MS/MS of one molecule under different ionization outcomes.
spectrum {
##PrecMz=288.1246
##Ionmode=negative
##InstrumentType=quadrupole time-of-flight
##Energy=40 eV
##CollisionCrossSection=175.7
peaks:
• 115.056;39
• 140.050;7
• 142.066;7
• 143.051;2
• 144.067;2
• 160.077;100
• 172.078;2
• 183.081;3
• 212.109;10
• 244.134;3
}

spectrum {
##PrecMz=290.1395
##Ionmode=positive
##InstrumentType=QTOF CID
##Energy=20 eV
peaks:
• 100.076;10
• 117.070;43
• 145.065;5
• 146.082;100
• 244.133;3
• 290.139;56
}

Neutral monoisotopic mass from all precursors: 289.1319 from 288.1246 as [M-H]-, 289.1322 from 290.1395 as [M+H]+.
1. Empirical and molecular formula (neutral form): C16H19NO4
2. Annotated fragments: from the [M+H]+ precursor, 244.133 C15H18NO2+, 146.082 C6H12NO3+, 145.065 C10H9O+, 117.070 C9H9+, 100.076 C5H10NO+
3. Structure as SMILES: COC1(C(=O)O)CCN(C(=O)C2Cc3ccccc3C2)C1
